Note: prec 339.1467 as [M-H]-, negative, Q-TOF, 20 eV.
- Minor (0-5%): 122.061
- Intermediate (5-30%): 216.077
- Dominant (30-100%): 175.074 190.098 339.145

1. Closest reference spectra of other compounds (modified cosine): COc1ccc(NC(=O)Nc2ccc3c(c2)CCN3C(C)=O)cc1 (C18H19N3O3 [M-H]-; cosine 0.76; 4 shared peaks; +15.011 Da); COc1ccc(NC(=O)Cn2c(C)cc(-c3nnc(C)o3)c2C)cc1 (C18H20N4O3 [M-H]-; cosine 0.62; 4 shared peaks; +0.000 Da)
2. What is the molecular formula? C18H20N4O3
3. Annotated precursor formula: C18H19N4O3-
4. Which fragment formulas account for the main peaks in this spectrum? 216.077 C11H10N3O2-; 190.098 C10H12N3O-
5. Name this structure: N-(3-methoxyphenyl)-2-{1,4,6-trimethyl-3-oxo-1H,2H,3H-pyrazolo[3,4-b]pyridin-5-yl}acetamide
6. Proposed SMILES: Cn1[nH]c(=O)c2c(C)c(CC(=O)Nc3cccc(OC)c3)c(C)nc21
